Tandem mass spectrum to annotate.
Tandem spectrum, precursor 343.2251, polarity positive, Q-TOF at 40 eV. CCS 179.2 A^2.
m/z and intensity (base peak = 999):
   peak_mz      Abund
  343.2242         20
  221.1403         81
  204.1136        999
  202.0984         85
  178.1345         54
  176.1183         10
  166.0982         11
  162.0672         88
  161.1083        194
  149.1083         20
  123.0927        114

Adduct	[M+H]+
Neutral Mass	342.2168
Precursor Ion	C18H27N6O+
Fragments	204.1136 C11H14N3O+, 161.1083 C10H13N2+, 123.0927 C7H11N2+
Formula	C18H26N6O
Rdbe	9
Groups	aniline nitrogen; urea; pyridine; pyrrolidine; pyrazole
Smiles	Cc1c(C(C)NC(=O)NCc2ccc(N3CCCC3)nc2)cnn1C
